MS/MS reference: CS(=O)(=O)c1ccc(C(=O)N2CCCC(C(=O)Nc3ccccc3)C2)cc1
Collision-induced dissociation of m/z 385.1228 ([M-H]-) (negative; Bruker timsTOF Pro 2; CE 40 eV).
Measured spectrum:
major (>30%): 92.051 155.017 198.024. moderate (5-30%): 78.986 110.061 139.994 186.092 292.065. minor (<5%): 93.035 196.007 248.074 266.084.
CCS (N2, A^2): 201.3
